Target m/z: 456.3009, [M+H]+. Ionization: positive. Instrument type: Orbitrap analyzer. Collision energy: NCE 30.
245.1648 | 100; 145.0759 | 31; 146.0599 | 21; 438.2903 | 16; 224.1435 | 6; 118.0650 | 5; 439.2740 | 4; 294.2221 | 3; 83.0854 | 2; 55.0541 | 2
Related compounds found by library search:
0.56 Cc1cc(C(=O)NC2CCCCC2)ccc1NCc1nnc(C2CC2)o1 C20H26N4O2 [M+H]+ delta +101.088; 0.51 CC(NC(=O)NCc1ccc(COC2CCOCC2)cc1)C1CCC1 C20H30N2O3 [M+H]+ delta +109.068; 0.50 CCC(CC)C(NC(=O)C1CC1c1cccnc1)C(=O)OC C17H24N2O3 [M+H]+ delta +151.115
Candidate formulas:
C30H37N3O (-0.1 ppm), C27H38FN3O2 (-2.6 ppm), C22H41F4N3S (-4.6 ppm); 32 CHNOPSFCl formulas within 5 ppm
State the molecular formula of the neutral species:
C30H37N3O
Functional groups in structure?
amide; primary amine; benzene ring; pyridine
What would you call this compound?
(1R,2R)-2-PCCA
Translate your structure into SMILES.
CCCc1ccc(-c2ccc(N(CC(N)C(C)CC)C(=O)C3CC3c3ccccn3)cc2)cc1
